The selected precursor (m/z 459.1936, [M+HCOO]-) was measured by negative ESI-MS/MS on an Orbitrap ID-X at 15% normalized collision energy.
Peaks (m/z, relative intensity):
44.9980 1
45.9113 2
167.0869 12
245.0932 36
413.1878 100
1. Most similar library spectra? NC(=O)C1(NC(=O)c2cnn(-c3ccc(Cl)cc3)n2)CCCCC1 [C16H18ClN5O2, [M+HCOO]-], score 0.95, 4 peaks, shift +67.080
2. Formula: C26H26N2O3
3. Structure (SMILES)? O=C(NCC1CCCO1)c1cccc(NC(=O)C(c2ccccc2)c2ccccc2)c1
